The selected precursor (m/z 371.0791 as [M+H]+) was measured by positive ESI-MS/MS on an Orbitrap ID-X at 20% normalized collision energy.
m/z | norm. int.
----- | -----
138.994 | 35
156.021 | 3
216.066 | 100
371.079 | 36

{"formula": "C19H15ClN2O4", "precursor_ion": "C19H16ClN2O4+", "fragments": "216.066 C12H10NO3+, 156.021 C7H7ClNO+, 138.994 C7H4ClO+", "smiles": "O=C(NC(Cc1cc(=O)[nH]c2ccccc12)C(=O)O)c1ccccc1Cl"}
